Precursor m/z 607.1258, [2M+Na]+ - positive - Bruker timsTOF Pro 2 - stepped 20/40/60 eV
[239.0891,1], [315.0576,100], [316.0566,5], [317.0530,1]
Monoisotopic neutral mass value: 292.0682. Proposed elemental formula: C14H13FN2O2S.
